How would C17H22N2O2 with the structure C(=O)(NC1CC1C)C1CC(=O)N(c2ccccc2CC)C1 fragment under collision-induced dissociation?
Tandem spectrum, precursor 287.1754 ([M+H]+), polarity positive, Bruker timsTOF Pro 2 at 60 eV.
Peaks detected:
134.097:129[C9H12N+] 130.065:72[C9H8N+] 119.073:999[C8H9N+] 118.066:548[C8H8N+] 117.058:61[C8H7N+] 104.050:76[C7H6N+] 91.055:84[C7H7+] 77.039:45[C6H5+]
